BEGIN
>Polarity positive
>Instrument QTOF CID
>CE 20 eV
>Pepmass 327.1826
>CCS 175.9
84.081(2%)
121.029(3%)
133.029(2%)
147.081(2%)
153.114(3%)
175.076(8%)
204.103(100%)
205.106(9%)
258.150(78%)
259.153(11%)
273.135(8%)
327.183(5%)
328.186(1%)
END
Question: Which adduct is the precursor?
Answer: [M+H]+
Question: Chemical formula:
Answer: C18H22N4O2
Question: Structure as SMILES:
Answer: c1cccc(OCC2CC2)c1C(=O)N1CCCC1Cn1cncn1
